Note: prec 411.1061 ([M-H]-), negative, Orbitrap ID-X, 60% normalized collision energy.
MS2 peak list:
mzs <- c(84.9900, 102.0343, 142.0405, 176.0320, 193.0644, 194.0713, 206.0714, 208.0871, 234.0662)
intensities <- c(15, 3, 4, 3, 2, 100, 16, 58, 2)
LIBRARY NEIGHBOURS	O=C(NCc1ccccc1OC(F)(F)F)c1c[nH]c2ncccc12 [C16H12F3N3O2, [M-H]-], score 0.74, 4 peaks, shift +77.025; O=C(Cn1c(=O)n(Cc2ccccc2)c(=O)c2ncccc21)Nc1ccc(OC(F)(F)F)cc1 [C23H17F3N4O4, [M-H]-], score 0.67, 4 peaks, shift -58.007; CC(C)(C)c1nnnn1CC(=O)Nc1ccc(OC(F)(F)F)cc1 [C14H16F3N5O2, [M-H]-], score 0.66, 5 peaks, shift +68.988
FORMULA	C21H15F3N4O2
FRAGMENTS	208.0871 C13H10N3-; 206.0714 C13H8N3-; 194.0713 C12H8N3-; 142.0405 C8H4N3-; 102.0343 C7H4N-; 84.9900 CF3O-
SMILES	c1cc(OC(F)(F)F)ccc1NC(=O)Cn1c(-c2ccccn2)nc2ccccc21
